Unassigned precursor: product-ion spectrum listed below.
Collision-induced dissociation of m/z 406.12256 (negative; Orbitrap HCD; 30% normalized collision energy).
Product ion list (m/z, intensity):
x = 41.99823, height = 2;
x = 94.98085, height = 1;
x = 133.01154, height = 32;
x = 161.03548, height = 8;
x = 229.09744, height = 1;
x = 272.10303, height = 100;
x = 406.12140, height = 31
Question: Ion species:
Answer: [M-H]-
Question: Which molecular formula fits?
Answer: C22H21N3O3S
Question: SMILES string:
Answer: O=C(Nc1ccccc1C(=O)NC1CCCCNC1=O)c1cc2ccccc2s1
Question: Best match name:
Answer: ANA-12
